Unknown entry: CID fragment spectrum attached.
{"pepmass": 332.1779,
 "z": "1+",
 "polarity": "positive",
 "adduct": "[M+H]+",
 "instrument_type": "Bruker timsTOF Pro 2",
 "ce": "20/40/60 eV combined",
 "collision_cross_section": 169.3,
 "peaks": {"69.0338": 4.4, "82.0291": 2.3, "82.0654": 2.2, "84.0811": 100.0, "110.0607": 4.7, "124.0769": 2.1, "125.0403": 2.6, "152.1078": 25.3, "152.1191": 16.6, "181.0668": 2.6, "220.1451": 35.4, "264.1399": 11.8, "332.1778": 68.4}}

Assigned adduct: [M+H]+. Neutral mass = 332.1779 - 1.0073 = 331.1706 Da.
10 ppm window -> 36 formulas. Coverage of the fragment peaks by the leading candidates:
C11H22FN9S +1.0 ppm, 100%
C18H22FN3O2 +3.1 ppm, 100%
C21H21N3O +6.5 ppm, 100%
C11H19F2N9O +7.7 ppm, 100%
Peak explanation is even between C18H22FN3O2 and C21H21N3O. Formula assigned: C18H22FN3O2 (+3.1 ppm, RDBE 9).
MS2 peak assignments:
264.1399 C15H19FNO2+, loss of C3H4N2
84.0811 C5H10N+, loss of C13H13FN2O2; tetrahydropyridinium (piperidine type)
69.0338 C4H5O+, loss of C14H18FN3O
In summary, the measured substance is O=C(CCCOc1cccc(F)c1)N1CCCC(n2cccn2)C1, of composition C18H22FN3O2.
Heads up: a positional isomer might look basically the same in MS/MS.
